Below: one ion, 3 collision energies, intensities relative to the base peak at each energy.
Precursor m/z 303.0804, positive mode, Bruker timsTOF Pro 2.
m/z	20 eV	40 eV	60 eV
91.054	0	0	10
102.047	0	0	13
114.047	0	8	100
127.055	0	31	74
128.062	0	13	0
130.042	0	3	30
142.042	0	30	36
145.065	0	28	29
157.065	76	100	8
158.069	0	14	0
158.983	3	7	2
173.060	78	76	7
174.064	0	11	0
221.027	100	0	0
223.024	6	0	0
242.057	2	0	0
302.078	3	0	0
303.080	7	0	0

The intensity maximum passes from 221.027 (C11H9O3S+) at low energy to 114.047 (C9H6+) at high energy.
{"adduct": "[M+H]+", "formula": "C15H14N2O3S", "smiles": "COc1ccc(S(=O)(=O)n2ccnc2C)c2ccccc12", "name": "1-[(4-methoxynaphthalen-1-yl)sulfonyl]-2-methyl-1H-imidazole"}
